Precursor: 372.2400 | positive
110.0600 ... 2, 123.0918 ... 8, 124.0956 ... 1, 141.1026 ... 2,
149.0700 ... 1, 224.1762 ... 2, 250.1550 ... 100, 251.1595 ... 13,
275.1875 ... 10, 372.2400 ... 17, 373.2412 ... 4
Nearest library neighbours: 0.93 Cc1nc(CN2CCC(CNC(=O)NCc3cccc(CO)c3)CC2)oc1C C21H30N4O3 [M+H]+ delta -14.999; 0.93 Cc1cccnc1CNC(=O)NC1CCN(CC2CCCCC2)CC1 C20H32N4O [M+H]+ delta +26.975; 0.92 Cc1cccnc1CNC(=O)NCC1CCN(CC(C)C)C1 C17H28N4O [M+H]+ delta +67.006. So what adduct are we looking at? [M+H]+. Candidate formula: C20H29N5O2. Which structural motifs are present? tertiary amine, urea, pyridine, piperidine. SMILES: Cc1cnccc1CNC(=O)NCC1CCN(Cc2nc(C)c(C)o2)CC1. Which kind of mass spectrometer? Bruker timsTOF Pro 2. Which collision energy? 20 eV. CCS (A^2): 184.7.
